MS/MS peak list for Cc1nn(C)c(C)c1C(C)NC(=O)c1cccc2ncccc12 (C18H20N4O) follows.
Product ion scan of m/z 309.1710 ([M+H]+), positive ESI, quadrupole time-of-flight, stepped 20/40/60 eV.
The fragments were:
# MAJOR (>30%)
137.1084	173.0719	309.1714
# MODERATE (5-30%)
111.0925	128.0504	130.0660	156.0466
# MINOR (<5%)
155.0616
Collision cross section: 180.7
